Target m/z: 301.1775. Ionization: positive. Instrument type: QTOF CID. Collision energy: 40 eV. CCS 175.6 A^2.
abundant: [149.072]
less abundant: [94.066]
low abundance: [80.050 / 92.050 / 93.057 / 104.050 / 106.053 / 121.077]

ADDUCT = [M+H]+
FORMULA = C15H20N6O
PRECURSOR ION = C15H21N6O+
SMILES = C1CCC(c2nc[nH]n2)N(C(=O)c2ccc(N(C)C)nc2)C1
NAME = N,N-dimethyl-5-[2-(1H-1,2,4-triazol-3-yl)piperidine-1-carbonyl]pyridin-2-amine
